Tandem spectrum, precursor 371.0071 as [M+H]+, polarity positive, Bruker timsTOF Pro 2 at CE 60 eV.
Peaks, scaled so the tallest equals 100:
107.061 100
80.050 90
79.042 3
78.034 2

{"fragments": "107.061 C6H7N2+, 80.050 C5H6N+", "formula": "C14H15BrN2O3S", "rdbe": "8", "groups": "methoxy; sulfonamide; benzene ring; pyridine; aryl bromide", "name": "5-bromo-2-methoxy-4-methyl-N-[(pyridin-4-yl)methyl]benzene-1-sulfonamide", "smiles": "COc1cc(C)c(Br)cc1S(=O)(=O)NCc1ccncc1"}
